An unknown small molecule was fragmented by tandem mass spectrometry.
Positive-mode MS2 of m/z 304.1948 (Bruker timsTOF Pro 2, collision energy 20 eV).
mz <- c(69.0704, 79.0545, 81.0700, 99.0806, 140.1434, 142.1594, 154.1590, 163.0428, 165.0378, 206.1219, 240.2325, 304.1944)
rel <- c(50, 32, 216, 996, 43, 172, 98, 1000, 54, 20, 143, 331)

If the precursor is [M+H]+, then M = 304.1948 - 1.0073 = 303.1875 Da.
Formula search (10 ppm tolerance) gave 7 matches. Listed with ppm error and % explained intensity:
C15H27ClFN3 -0.8 ppm, 57%
C13H23F2N5O +1.5 ppm, 93%
C15H29NO3S +2.3 ppm, 98%
C16H22FN5 +5.3 ppm, 58%
The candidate C15H29NO3S wins on explained fragment intensity; error +2.3 ppm, RDBE 2.
Key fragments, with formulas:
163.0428 C6H11O3S+, loss of C9H19N
142.1594 C9H20N+, loss of C6H10O3S
99.0806 C6H11O+, loss of C9H19NO2S
81.0700 C6H9+, loss of C9H21NO3S
69.0704 C5H9+, loss of C10H21NO3S
The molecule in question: 1-[(oxan-4-yl)methanesulfonyl]-3-(pentan-3-yl)pyrrolidine (C15H29NO3S), SMILES CCC(CC)C1CCN(S(=O)(=O)CC2CCOCC2)C1.
